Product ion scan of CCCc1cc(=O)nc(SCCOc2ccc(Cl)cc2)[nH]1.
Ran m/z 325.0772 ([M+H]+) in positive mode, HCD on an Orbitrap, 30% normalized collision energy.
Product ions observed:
strong (>30%): 197.0741
medium (5-30%): 138.0911 155.0256 171.0586 325.0772
weak (<5%): 103.0322 127.0306 137.0707
